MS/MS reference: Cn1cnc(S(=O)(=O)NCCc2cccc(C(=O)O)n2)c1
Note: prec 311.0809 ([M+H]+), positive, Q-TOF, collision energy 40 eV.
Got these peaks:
mass: 81.046, 82.054, 83.061, 92.050, 93.058, 94.066, 104.051, 106.066, 119.061, 121.077, 131.061, 133.077, 135.056, 145.007, 146.015, 147.023, 174.034, 183.023, 185.039, 201.090
abundance: 0.145, 0.671, 0.376, 0.113, 0.081, 0.067, 0.048, 0.177, 0.053, 0.137, 0.093, 0.087, 0.052, 0.047, 0.127, 0.260, 1.000, 0.109, 0.074, 0.126
annotation: C4H5N2+, C4H6N2+, C4H7N2+, C6H6N+, C6H7N+, C6H8N+, C7H6N+, C7H8N+, C7H7N2+, C7H9N2+, C8H7N2+, C8H9N2+, C7H7N2O+, C4H5N2O2S+, -, -, C5H8N3O2S+, C7H7N2O2S+, C7H9N2O2S+, -
Ion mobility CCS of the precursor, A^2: 163.5
